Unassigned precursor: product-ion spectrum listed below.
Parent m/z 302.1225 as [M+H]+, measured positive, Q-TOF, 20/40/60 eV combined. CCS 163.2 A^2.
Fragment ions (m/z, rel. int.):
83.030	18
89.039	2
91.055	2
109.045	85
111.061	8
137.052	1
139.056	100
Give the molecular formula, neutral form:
C14H20FNO3S
Structure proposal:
c1cc(F)cc(CS(=O)C(C)C(=O)NCCC)c1OC
Give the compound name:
2-[(5-fluoro-2-methoxyphenyl)methanesulfinyl]-N-propylpropanamide
